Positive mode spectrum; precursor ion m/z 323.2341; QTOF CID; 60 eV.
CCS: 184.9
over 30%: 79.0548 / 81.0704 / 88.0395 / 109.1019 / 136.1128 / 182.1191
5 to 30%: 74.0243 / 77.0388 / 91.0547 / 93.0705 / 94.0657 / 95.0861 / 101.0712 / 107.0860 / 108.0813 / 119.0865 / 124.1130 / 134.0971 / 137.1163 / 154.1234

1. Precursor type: [M+H]+
2. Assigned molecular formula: C18H30N2O3
3. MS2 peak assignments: 182.1191 C10H16NO2+; 136.1128 C9H14N+; 109.1019 C8H13+; 81.0704 C6H9+; 79.0548 C6H7+
4. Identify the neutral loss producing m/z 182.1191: C8H15NO
5. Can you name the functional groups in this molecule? carboxylic acid; amide; tertiary amine; pyrrolidine
6. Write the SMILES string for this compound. O=C(CN1C(C(=O)O)CC2CCCCC21)NC1CCCCCC1
